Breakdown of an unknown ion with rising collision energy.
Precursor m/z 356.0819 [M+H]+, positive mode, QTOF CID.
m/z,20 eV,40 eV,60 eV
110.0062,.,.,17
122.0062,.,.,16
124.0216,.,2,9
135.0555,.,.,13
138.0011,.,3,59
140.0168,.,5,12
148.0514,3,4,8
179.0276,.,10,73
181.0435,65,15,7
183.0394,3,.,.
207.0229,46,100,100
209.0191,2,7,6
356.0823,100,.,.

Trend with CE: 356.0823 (C16H14N5O3S+) dominant early, 207.0229 (C9H7N2O2S+) dominant late.
1. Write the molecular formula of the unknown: C16H13N5O3S
2. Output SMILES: Cc1c(C(=O)Nc2ccc3[nH]c(=O)[nH]c3c2)sc2ncn(C)c(=O)c12
